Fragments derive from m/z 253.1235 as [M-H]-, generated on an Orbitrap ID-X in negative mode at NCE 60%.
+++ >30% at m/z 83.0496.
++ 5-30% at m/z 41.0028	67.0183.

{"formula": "C17H18O2", "np_class": "Shikimates and Phenylpropanoids / Stilbenoids", "smiles": "CC(C)c1c(O)cc(C=Cc2ccccc2)cc1O", "name": "Benvitimod", "main_family": "Morganellaceae"}
